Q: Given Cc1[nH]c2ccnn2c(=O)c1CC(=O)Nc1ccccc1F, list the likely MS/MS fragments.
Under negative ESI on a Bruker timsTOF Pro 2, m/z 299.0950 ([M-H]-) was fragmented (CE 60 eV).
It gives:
mz,intensity,formula
82.040,5,
90.034,36,C6H4N-
92.024,3,
104.049,2,C7H6N-
106.040,23,C5H4N3-
108.020,15,
110.040,100,C6H5FN-
118.029,6,C7H4NO-
131.037,12,
132.045,13,C8H6NO-
132.056,10,C7H6N3-
160.051,37,C8H6N3O-
187.038,2,C9H5N3O2-
